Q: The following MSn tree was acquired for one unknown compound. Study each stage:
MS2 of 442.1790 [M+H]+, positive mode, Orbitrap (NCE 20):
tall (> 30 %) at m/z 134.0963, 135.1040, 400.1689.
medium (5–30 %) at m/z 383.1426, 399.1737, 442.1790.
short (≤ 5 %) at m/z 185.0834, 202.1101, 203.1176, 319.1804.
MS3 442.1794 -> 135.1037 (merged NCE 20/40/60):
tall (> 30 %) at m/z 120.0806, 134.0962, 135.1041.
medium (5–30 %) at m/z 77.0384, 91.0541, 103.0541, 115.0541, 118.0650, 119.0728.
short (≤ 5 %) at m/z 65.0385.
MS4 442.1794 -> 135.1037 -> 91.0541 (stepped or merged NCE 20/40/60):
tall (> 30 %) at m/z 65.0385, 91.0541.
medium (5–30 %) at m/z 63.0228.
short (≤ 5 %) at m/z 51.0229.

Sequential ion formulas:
C23H28N3O4S+ -(C14H15N2O4S)-> C9H13N+ -(C2H6N)-> C7H7+
1. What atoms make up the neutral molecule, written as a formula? C23H27N3O4S
2. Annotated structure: CCc1noc(NC(C)=O)c1-c1ccc(C)c(S(=O)(=O)Nc2c(C)cc(C)cc2C)c1
3. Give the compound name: N-(3-ETHYL-4-{4-METHYL-3-[(2,4,6-TRIMETHYLPHENYL)SULFAMOYL]PHENYL}-1,2-OXAZOL-5-YL)ACETAMIDE
